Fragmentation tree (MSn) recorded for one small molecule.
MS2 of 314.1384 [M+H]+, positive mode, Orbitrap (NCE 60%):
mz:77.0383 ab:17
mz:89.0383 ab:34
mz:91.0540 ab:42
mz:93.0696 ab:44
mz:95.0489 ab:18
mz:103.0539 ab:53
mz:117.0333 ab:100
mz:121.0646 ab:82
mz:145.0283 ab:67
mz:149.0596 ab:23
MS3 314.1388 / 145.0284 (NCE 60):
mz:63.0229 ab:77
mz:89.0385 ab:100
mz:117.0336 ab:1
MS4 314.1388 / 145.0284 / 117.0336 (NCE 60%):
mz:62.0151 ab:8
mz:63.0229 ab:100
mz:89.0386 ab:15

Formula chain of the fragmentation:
C18H20NO4+, minus C9H15NO2 gives C9H5O2+, minus CO gives C8H5O+
- Neutral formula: C18H19NO4
- Structure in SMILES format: C(=O)(C=Cc1ccc(O)c(OC)c1)NCCc1ccc(O)cc1
- Best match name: N-trans-Feruloyltyramine
